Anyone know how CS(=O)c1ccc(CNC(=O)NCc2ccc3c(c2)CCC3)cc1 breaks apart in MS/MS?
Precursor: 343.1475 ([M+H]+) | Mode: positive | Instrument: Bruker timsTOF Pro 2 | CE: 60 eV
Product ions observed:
Product m/z  I(rel)       ion
======================================
131.0861     100          C10H11+
91.0546      92           C7H7+
116.0624     50           C9H8+
115.0547     31           C9H7+
129.0704     24           C10H9+
132.0450     11           C8H6NO+
137.0426     8            C8H9S+
107.0496     7
128.0624     6            C10H8+
181.0196     5            C8H7NO2S+
179.0411     5            C9H9NOS+
103.0545     5            C8H7+
139.0215     4            C7H7OS+
196.0434     3            C9H10NO2S+
77.0394      3            C6H5+
105.0708     2            C8H9+
CCS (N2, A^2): 185.6
